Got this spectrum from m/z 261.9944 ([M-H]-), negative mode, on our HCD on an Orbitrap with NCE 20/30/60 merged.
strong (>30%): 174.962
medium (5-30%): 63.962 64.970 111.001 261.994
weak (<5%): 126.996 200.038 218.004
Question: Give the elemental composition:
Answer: C9H10ClNO4S
Question: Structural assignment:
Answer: CN(C)S(=O)(=O)c1ccc(C(=O)O)cc1Cl
